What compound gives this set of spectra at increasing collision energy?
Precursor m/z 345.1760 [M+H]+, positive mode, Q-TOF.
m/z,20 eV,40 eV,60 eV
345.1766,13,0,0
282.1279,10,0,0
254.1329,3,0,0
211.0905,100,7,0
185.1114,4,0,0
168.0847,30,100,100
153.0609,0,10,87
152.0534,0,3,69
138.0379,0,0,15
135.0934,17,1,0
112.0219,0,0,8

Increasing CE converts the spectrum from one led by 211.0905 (C10H15N2OS+) to one led by 168.0847 (C9H14NS+).
Fragments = 211.0905 C10H15N2OS+; 168.0847 C9H14NS+; 135.0934 C5H12FN2O+
Formula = C15H25FN4O2S
Smiles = CC(NC(=O)NC(C)c1nc(C(C)(C)C)cs1)C(=O)NCCF
